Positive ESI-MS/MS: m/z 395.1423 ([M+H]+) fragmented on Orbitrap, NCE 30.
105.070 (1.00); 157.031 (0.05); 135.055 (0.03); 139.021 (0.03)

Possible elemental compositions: C14H23F5N2O3S (+0.2 ppm), C22H22N2O3S (-0.2 ppm), C22H20ClFN4 (-2.6 ppm), C19H23FN2O4S (-3.1 ppm), C14H21ClF2N6O3 (+4.7 ppm); 74 CHNOPSFCl formulas within 5 ppm. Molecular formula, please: C22H22N2O3S. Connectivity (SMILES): Cc1ccc(COc2cccc(C=NNS(=O)(=O)c3ccc(C)cc3)c2)cc1.
